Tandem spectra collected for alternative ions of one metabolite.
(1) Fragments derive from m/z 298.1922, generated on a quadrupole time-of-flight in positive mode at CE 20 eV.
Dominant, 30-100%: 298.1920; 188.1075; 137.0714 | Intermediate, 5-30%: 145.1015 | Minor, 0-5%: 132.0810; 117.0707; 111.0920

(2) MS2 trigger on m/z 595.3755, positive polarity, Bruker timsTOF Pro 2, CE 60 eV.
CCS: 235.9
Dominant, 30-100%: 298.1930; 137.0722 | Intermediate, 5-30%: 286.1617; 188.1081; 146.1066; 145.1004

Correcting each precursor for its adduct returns 297.1849 from 298.1922 as [M+H]+, 297.1841 from 595.3755 as [2M+H]+.
Which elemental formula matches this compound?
C18H23N3O
Assign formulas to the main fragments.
from the [2M+H]+ precursor, 298.1930 C18H24N3O+; 188.1081 C12H14NO+; 145.1004 C11H13+; 137.0722 C7H9N2O+
Structural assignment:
CCC1c2ccccc2CCN1C(=O)c1c(C)nn(C)c1C
